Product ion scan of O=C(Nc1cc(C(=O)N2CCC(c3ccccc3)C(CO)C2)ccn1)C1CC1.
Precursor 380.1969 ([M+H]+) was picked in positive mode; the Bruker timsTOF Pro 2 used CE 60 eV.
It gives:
**moderate (5-30%)** 122.024 / 123.056 [C6H7N2O+] / 117.070 [C9H9+] / 189.066 [C10H9N2O2+] / 66.034 [C4H4N+] / 94.029 [C5H4NO+] / 312.171 [C18H22N3O2+] / 78.034 [C5H4N+]
**intense (above 30% of base peak)** 121.040 [C6H5N2O+] / 95.061 [C5H7N2+] / 93.045 [C5H5N2+] / 69.034 [C4H5O+]
Ion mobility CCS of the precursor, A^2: 199.4
